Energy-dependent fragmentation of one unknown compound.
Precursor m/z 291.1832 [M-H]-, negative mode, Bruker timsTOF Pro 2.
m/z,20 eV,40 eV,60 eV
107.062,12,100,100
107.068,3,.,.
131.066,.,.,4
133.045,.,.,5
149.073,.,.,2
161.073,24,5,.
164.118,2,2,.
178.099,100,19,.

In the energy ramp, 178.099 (C9H12N3O-) starts as the base peak and 107.062 (C6H7N2-) ends as it.
{"fragments": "178.099 C9H12N3O-, 161.073 C9H9N2O-, 107.062 C6H7N2-", "formula": "C15H24N4O2", "smiles": "Cc1ccc(NC(=O)CCNC(=O)NC(C)C(C)C)nc1"}
